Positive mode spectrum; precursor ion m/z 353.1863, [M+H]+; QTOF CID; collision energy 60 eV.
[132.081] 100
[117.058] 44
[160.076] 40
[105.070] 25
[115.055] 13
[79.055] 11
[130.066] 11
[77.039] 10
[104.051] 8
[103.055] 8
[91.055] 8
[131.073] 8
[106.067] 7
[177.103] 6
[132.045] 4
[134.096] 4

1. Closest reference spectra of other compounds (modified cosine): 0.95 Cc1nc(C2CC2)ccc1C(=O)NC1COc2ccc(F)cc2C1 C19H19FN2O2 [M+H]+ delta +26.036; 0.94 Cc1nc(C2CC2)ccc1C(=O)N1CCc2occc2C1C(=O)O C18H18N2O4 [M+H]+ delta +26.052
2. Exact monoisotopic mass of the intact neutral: 352.1787
3. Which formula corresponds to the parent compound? C21H24N2O3
4. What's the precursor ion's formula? C21H25N2O3+
5. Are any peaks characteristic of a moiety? 91.055 = benzyl/tropylium, 77.039 = phenyl
6. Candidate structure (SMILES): COCC1(NC(=O)c2ccc(C3CC3)nc2C)COc2ccccc2C1
